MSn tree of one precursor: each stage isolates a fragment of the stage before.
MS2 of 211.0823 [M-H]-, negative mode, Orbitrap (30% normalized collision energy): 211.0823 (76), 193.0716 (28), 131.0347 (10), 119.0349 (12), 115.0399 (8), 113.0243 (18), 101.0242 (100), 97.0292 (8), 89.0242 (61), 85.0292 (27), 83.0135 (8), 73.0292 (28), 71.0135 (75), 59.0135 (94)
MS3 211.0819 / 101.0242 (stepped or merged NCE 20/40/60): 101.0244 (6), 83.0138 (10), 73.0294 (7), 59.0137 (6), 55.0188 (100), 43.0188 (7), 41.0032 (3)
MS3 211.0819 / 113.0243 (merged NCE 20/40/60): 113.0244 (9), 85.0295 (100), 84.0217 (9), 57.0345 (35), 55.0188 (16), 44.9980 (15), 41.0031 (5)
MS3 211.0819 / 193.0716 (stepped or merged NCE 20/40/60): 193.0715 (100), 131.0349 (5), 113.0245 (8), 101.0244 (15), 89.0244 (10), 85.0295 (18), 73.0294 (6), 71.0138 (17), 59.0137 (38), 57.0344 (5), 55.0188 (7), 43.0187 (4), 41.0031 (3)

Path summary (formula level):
C7H15O7-, minus C3H10O4 gives C4H5O3-
C7H15O7-, minus C2H10O4 gives C5H5O3-
C7H15O7-, minus H2O gives C7H13O6-
Formula	C7H16O7
Np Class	Carbohydrates / Saccharides / Monosaccharides
Smiles	OCC(O)C(O)C(O)C(O)C(O)CO
Name	Perseitol
